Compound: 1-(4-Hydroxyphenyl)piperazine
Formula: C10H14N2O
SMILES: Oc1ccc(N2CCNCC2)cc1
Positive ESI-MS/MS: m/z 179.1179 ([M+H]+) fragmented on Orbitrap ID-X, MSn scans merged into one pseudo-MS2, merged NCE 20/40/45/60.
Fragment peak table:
m/z | Intensität | Zuordnung
:--- | :--- | :---
179.118 | 1000 | C10H15N2O+
136.076 | 684 | C8H10NO+
134.060 | 533 | C8H8NO+
91.054 | 329 | 
106.065 | 221 | C7H8N+
108.044 | 205 | C6H6NO+
107.049 | 163 | C7H7O+
81.033 | 149 | 
